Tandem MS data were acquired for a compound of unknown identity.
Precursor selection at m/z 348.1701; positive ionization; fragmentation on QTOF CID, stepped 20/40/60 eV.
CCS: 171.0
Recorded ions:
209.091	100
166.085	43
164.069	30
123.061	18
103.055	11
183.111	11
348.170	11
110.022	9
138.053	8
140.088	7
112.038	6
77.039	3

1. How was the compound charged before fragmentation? [M+H]+
2. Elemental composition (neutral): C16H21F4N3O
3. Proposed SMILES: CC(NC(=O)NCC1CCN(CC(F)(F)F)C1)c1cccc(F)c1
